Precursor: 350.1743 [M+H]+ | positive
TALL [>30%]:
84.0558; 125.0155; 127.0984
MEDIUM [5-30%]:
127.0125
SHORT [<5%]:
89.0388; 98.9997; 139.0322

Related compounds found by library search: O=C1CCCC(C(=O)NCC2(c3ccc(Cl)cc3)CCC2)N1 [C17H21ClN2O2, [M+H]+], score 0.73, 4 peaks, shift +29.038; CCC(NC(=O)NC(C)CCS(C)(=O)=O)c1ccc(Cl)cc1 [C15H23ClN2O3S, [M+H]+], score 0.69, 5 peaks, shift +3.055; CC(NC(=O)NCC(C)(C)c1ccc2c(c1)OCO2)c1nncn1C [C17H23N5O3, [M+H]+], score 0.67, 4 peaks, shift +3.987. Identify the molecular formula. C17H24ClN5O. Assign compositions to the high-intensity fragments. 139.0322 C8H8Cl+, 127.0984 C5H11N4+, 125.0155 C7H6Cl+, 84.0558 C3H6N3+. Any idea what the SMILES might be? CC(C)CC(NC(=O)N(C)Cc1ncnn1C)c1ccc(Cl)cc1. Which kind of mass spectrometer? Bruker timsTOF Pro 2. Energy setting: 20/40/60 eV combined. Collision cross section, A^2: 187.8.
